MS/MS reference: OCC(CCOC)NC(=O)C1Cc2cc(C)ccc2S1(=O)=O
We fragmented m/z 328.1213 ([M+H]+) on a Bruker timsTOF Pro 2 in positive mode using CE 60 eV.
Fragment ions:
BIG PEAKS: 115.055 / 91.055 / 117.070 / 135.027
MID-SIZE PEAKS: 145.065 / 125.043 / 148.035 / 144.082
Collision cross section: 172.5
